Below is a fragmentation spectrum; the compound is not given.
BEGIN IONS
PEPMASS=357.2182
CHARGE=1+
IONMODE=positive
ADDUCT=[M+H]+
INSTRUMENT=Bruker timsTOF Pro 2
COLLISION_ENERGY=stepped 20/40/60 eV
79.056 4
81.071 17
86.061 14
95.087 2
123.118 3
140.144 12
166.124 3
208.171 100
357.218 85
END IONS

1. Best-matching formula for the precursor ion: C21H29N2O3+
2. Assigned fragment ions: 208.171 C13H22NO+, 166.124 C10H16NO+, 140.144 C9H18N+, 123.118 C9H15+, 86.061 C4H8NO+, 81.071 C6H9+, 79.056 C6H7+
3. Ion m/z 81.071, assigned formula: C6H9+
4. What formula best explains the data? C21H28N2O3
5. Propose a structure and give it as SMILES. COc1cc(C#N)ccc1OCCCC(=O)N1CCCC2CCCCC21
